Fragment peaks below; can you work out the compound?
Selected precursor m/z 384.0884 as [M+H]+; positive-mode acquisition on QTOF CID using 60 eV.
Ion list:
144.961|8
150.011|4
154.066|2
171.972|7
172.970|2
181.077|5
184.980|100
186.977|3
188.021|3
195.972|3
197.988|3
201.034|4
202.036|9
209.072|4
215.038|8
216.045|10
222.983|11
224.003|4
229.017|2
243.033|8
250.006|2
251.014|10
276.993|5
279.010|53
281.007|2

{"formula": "C17H19Cl2N3O3", "smiles": "COCC(O)CNC(=O)c1nn(-c2ccc(Cl)cc2Cl)c2c1CCC2"}
